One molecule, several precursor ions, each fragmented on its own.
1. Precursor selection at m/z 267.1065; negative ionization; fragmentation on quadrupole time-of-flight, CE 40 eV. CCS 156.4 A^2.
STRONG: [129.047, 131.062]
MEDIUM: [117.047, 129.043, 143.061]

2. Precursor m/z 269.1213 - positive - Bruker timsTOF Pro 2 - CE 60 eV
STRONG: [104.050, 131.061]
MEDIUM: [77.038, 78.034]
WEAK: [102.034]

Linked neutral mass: 268.1138 from 267.1065 as [M-H]-; 268.1140 from 269.1213 as [M+H]+
Q: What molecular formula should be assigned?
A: C12H14F2N4O
Q: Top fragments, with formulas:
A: from the [M-H]- precursor, 143.061 C9H7N2-; 131.062 C8H7N2-; 129.047 C5H6FN2O-; 117.047 C4H6FN2O-
Q: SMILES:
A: NCC(F)(F)CNC(=O)Cc1c[nH]c2ncccc12
